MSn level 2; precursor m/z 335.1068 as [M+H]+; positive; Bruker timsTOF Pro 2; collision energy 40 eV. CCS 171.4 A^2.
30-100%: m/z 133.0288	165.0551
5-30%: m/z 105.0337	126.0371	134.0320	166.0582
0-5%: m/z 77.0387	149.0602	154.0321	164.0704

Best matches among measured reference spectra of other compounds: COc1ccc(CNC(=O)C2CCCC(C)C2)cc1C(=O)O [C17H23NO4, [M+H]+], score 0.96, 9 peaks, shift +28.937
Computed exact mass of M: 334.0987
Molecular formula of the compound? C16H18N2O4S
Give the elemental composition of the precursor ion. C16H19N2O4S+
Structurally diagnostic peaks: 105.0337 = benzoyl, 77.0387 = phenyl
Predicted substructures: carboxylic acid; amide; methoxy; benzene ring; thiazole
What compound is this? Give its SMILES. c1sc(CC)nc1CC(=O)NCc1ccc(OC)c(C(=O)O)c1
Which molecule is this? 5-{[2-(2-ethyl-1,3-thiazol-4-yl)acetamido]methyl}-2-methoxybenzoic acid
